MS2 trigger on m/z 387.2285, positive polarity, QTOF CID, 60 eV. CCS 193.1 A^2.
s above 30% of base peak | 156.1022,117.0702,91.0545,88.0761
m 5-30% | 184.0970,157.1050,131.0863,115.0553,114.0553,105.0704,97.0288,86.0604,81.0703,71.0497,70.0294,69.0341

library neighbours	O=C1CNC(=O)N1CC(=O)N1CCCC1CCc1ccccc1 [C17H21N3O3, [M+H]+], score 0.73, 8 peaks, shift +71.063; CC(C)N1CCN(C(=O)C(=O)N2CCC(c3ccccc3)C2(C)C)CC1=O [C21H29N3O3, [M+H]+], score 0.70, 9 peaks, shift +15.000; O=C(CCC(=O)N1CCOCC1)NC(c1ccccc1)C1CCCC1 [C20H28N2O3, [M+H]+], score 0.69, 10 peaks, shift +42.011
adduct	[M+H]+
candidate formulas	C22H30N2O4 (+1.7 ppm), C14H35ClN6O2S (-4.8 ppm), C16H35ClN2O6 (+7.4 ppm), C19H32ClFN4O (-9.4 ppm); 59 CHNOPSFCl formulas within 10 ppm
formula	C22H30N2O4
fragments	184.0970 C9H14NO3+, 156.1022 C8H14NO2+, 117.0702 C9H9+, 114.0553 C5H8NO2+, 105.0704 C8H9+, 97.0288 C5H5O2+, 91.0545 C7H7+, 88.0761 C4H10NO+
smiles	CC1(Cc2ccccc2)CCCN1C(=O)C1CCC(C(=O)N2CCOCC2)O1
